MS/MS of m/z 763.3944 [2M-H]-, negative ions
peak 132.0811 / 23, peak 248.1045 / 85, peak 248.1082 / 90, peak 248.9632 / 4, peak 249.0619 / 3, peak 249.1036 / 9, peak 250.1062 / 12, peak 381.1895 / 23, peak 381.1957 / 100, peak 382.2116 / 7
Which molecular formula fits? C21H26N4O3. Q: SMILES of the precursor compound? Cc1nc(N2CCOCC2)[nH]c(=O)c1CCC(=O)N1c2ccccc2CC1C. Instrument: Bruker timsTOF Pro 2. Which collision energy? 60 eV. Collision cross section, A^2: 274.1.
